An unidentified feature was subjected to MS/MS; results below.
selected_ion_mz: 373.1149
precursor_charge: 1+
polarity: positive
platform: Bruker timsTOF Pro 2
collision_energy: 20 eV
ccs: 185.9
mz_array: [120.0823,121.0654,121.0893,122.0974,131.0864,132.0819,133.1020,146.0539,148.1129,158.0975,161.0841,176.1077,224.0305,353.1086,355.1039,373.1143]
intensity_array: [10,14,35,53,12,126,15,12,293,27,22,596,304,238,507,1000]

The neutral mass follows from [M+H]+ as 373.1149 - 1.0073 = 372.1076 Da.
formula_candidates=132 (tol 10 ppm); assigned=C15H18F2N4O3S; error=+2.3 ppm; rdbe=8
Breaking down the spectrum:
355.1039 C15H17F2N4O2S+, loss of water (H2O)
353.1086 C15H18FN4O3S+, loss of hydrogen fluoride (FH)
ID: Cc1ccc(NC(=O)C(C)n2nc(C(F)F)c(S(C)(=O)=O)n2)c(C)c1  FORMULA: C15H18F2N4O3S
